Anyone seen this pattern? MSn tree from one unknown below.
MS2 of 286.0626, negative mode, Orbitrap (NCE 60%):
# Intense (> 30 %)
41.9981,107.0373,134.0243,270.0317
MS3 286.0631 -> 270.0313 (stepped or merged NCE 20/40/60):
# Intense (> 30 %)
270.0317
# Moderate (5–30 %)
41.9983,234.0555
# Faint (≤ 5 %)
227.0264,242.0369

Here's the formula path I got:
C16H13ClNO2- -(CH4)-> C15H9ClNO2-
ADDUCT: [M-H]-
FORMULA: C16H14ClNO2
SMILES: c1(C=CC(=O)Nc2cccc(OC)c2)ccc(Cl)cc1
